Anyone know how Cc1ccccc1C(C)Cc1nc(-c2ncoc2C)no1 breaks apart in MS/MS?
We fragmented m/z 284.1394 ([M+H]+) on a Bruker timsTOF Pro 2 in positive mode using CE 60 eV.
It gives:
# S, > 30 %
91.0552 [C7H7+] 103.0551 [C8H7+] 117.0709 [C9H9+] 119.0864 [C9H11+]
# M, 5–30 %
77.0397 [C6H5+] 78.0471 [C6H6+] 79.0552 [C6H7+] 93.0710 [C7H9+] 104.0631 [C8H8+] 115.0551 [C9H7+]
# W, ≤ 5 %
97.0404
CCS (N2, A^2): 160.3
